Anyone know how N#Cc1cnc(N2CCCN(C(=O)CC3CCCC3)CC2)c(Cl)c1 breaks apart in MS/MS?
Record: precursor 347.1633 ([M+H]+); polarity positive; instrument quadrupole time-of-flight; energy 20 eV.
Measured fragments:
Big peaks (30-100%) | 237.0907 [C11H14ClN4+] 347.1634 [C18H24ClN4O+]
Mid-size peaks (5-30%) | 83.0855 [C6H11+] 111.0807 [C7H11O+] 180.0462
Small peaks (0-5%) | 194.0488 [C9H9ClN3+]
Collision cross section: 180.7
